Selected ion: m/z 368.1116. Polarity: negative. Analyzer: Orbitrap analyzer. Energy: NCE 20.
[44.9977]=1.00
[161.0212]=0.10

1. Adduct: [M+HCOO]-
2. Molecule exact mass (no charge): 323.1133
3. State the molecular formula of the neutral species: C17H16F3NO2
4. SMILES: O=C(Cc1ccccc1)NCCOc1cccc(C(F)(F)F)c1
